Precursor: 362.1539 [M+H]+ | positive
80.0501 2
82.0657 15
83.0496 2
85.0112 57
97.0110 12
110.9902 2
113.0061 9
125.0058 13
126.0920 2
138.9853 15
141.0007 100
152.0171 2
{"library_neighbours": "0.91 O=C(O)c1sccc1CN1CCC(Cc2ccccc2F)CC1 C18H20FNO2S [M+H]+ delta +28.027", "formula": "C18H23N3O3S", "groups": "carboxylic acid, tertiary amine, piperidine, thiophene", "smiles": "O=C(O)c1sccc1CN1CCC(Cc2nc(C3CCC3)no2)CC1", "instrument": "Bruker timsTOF Pro 2", "collision_energy": "60 eV", "ccs": "191.0"}
